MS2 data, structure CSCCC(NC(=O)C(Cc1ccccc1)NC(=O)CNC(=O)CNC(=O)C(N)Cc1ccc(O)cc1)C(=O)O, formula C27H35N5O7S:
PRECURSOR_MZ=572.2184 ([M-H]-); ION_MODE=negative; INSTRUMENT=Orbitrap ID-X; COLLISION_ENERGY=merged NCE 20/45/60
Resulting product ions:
strong (>30%): 236.103 572.216
medium (5-30%): 73.040 95.025 112.051 113.035 130.062 148.043 169.073 179.082 187.083 219.077 234.095 293.125
weak (<5%): 46.996 71.025 99.020 119.050 128.046 295.111
